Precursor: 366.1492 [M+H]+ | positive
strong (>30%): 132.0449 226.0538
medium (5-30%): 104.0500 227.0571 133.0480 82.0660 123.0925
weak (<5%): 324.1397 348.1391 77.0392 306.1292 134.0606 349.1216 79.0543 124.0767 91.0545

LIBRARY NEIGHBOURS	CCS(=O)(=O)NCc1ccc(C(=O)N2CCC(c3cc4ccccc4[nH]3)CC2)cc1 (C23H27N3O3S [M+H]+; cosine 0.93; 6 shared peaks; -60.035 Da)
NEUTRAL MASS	365.1409
FORMULA	C17H23N3O4S
FRAGMENTS	324.1397 C15H22N3O3S+; 226.0538 C10H12NO3S+; 132.0449 C8H6NO+; 123.0925 C7H11N2+; 104.0500 C7H6N+; 82.0660 C5H8N+
SMILES	CCS(=O)(=O)NCc1ccc(C(=O)N2C3CCC2CC(=O)NC3)cc1
INSTRUMENT	Bruker timsTOF Pro 2
COLLISION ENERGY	40 eV
CCS	178.0
